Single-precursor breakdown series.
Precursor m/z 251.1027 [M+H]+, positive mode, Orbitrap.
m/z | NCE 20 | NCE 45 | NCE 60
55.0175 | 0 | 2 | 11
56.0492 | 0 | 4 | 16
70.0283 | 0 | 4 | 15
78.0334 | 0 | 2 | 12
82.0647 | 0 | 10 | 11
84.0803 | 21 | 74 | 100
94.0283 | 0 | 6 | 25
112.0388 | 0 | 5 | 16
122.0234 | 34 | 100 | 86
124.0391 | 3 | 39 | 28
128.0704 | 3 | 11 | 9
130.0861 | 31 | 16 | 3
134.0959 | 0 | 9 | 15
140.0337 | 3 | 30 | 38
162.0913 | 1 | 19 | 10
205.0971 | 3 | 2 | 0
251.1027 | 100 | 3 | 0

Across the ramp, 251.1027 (C12H15N2O4+) is the base peak at the low end and 84.0803 (C5H10N+) at the high end.
1. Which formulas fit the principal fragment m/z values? 140.0337 C6H6NO3+; 130.0861 C6H12NO2+; 128.0704 C6H10NO2+; 124.0391 C6H6NO2+; 122.0234 C6H4NO2+; 112.0388 C5H6NO2+; 94.0283 C5H4NO+; 84.0803 C5H10N+
2. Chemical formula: C12H14N2O4
3. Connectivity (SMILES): C1CCN(C(=O)c2ccc(=O)[nH]c2)C(C(=O)O)C1
